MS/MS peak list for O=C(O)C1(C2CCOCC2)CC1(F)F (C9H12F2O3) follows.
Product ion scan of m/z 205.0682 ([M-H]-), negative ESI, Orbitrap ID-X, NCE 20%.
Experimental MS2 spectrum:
BEGIN PEAKS
mz = 62.9883 intensity = 0.05
mz = 65.0392 intensity = 0.02 id = C5H5-
mz = 91.0548 intensity = 0.58 id = C7H7-
mz = 93.0341 intensity = 0.04 id = C6H5O-
mz = 103.0548 intensity = 0.04 id = C8H7-
mz = 106.0419 intensity = 0.14 id = C7H6O-
mz = 111.0247 intensity = 0.06 id = C6H4FO-
mz = 119.0498 intensity = 0.08 id = C8H7O-
mz = 121.0654 intensity = 0.84 id = C8H9O-
mz = 141.0717 intensity = 0.36 id = C8H10FO-
mz = 205.0676 intensity = 1.00 id = C9H11F2O3-
END PEAKS
